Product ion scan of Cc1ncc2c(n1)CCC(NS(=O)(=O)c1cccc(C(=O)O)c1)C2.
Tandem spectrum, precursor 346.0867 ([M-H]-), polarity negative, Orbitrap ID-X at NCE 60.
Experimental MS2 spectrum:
57.9751 43
79.9805 49
92.0500 410
93.0453 106
107.0610 126
135.0922 63
156.0119 724
162.1030 999
